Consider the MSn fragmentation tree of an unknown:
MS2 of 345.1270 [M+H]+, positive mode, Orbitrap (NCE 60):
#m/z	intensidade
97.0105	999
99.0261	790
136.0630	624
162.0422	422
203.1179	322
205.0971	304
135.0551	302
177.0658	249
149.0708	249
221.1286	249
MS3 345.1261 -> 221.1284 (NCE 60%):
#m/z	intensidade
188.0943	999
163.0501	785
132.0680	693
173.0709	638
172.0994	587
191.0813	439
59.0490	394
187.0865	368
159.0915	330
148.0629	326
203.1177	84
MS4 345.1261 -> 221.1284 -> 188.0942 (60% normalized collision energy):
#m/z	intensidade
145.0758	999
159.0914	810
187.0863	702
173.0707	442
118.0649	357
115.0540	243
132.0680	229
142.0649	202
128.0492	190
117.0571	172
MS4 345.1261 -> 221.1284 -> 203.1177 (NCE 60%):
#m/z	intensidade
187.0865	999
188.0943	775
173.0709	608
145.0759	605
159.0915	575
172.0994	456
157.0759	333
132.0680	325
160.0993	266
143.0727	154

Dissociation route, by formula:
C18H21N2O3S+ -(C6H4OS)-> C12H17N2O2+ -(CH5O)-> C11H12N2O+
C18H21N2O3S+ -(C6H4OS)-> C12H17N2O2+ -(H2O)-> C12H15N2O+
1. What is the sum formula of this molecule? C18H20N2O3S
2. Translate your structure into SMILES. CN1C(=O)C(C)(C)COc2ccc(NC(=O)Cc3cccs3)cc21
